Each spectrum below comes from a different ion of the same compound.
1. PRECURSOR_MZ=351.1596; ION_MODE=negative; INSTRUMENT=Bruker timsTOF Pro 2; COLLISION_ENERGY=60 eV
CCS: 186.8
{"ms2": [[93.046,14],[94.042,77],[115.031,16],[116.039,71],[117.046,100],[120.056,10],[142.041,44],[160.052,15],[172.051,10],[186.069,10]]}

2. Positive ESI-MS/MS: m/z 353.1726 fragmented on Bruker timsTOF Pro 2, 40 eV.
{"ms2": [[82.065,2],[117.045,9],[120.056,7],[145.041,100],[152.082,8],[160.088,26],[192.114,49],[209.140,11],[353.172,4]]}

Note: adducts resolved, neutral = 352.1669 from 351.1596 as [M-H]-, 352.1653 from 353.1726 as [M+H]+.
Question: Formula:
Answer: C18H20N6O2
Question: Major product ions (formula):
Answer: from the [M+H]+ precursor, 209.140 C10H17N4O+, 192.114 C10H14N3O+, 160.088 C9H10N3+, 145.041 C8H5N2O+, 117.045 C7H5N2+
Question: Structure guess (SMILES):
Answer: C1(OC)CC(CNC(=O)c2cccc3[nH]cnc23)N(c2ccncn2)C1
